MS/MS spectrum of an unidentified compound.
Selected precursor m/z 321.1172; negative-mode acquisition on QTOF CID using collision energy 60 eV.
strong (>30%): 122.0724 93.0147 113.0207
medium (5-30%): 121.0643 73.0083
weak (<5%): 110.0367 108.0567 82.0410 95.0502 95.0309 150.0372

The [M-H]- assignment implies a neutral mass of 321.1172 + 1.0073 = 322.1245 Da.
Accurate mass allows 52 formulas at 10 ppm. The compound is C15H16F2N4O2 (+1.1 ppm, 9 rings plus double bonds).
Peak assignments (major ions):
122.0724 C6H8N3-, loss of C9H7F2NO2
113.0207 C6H3F2-, loss of C9H12N4O2
108.0567 C5H6N3-, loss of C10H9F2NO2
93.0147 C6H2F-, loss of C9H13FN4O2
73.0083 C6H-, loss of C9H14F2N4O2
The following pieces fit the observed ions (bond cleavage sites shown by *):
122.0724 *CCC(*)c1nc(C)n[nH]1
113.0207 *c1cccc(F)c1F
108.0567 *CC(*)c1nc(C)n[nH]1
Taken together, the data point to Cc1n[nH]c(C2CCC(CNC(=O)c3cccc(F)c3F)O2)n1 (C15H16F2N4O2).
Alternative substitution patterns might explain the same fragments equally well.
